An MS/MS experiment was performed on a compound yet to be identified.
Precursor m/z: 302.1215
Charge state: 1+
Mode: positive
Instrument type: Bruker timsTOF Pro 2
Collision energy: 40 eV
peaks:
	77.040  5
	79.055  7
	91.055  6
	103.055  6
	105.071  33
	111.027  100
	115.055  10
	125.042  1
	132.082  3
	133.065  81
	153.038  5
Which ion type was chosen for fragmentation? [M+H]+
What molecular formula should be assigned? C17H19NO2S
Any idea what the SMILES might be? Cc1ccc(CCC(=O)NC2c3ccccc3CC2O)s1
Which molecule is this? N-[(1R,2S)-2-hydroxy-2,3-dihydro-1H-inden-1-yl]-3-(5-methylthiophen-2-yl)propanamide
